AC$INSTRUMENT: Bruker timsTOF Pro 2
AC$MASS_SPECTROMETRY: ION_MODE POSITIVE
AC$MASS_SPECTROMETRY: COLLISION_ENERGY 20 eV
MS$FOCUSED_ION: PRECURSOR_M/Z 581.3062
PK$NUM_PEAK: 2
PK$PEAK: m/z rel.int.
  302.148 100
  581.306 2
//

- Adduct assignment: [2M+Na]+
- So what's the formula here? C14H21N3O3
- Give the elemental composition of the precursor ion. C28H42N6NaO6+
- Unsaturation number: 6
